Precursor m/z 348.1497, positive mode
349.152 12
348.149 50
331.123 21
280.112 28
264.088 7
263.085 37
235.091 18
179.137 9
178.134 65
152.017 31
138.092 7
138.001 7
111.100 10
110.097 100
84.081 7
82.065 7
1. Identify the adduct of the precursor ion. [M+H]+
2. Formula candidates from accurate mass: C16H21N5O2S (+2.4 ppm), C11H27FN3O4PS (-5.7 ppm), C13H27F2NO3S2 (+6.9 ppm); 64 CHNOPSFCl formulas within 10 ppm
3. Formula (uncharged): C16H21N5O2S
4. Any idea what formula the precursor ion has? C16H22N5O2S+
5. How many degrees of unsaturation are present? 9
6. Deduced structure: CC(C(=O)Nc1sccc1C(N)=O)N1CCCC1Cn1cccn1
7. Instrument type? Bruker timsTOF Pro 2
8. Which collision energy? stepped 20/40/60 eV
9. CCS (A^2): 180.9
